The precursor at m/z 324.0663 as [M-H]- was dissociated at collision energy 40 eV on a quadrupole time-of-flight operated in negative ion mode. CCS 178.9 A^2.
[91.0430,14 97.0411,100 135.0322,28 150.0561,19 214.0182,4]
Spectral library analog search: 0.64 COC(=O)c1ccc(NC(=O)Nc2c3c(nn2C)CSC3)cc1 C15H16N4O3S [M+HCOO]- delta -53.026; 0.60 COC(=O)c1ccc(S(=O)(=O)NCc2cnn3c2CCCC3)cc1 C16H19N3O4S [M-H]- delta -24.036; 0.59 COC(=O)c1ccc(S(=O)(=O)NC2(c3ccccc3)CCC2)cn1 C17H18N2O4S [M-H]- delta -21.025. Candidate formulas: C13H15N3O5S (+1.0 ppm), C6H18ClF2N7S2 (+4.3 ppm), C12H20ClNO5S (-4.6 ppm), C10H14ClF2N5O3 (-5.4 ppm), C10H19N3O5S2 (-9.3 ppm); 75 CHNOPSFCl formulas within 10 ppm. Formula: C13H15N3O5S. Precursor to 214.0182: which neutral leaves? C5H6N2O. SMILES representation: COC(=O)c1ccc(S(=O)(=O)NCCc2nc(C)no2)cc1. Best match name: methyl 4-{[2-(3-methyl-1,2,4-oxadiazol-5-yl)ethyl]sulfamoyl}benzoate.
